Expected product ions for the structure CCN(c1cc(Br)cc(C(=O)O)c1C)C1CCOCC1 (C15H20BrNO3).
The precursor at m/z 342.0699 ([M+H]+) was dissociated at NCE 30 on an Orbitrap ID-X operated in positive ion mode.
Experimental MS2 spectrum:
over 30%: m/z 43.0177 [C2H3O+], 57.0697 [C4H9+], 67.0540 [C5H7+], 85.0645 [C5H9O+], 179.0940 [C10H13NO2+], 240.0019 [C10H11BrNO+], 258.0124 [C10H13BrNO2+]
5 to 30%: m/z 55.0541 [C4H7+], 135.1041 [C9H13N+], 270.0124 [C11H13BrNO2+], 342.0697 [C15H21BrNO3+]
up to 5%: m/z 41.0385 [C3H5+], 57.0333 [C3H5O+], 151.0625, 229.9812 [C8H9BrNO2+], 255.9963 [C10H11BrNO2+]
